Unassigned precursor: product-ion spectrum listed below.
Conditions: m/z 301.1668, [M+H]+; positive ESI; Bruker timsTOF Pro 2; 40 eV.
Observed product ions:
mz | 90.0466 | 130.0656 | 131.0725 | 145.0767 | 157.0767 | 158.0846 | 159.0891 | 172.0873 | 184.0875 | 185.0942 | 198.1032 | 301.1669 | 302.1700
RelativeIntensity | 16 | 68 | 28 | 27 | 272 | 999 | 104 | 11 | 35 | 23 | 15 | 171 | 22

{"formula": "C16H20N4O2", "smiles": "COC1CC(C(N)=O)N(Cc2ccc(-n3ccnc3)cc2)C1"}
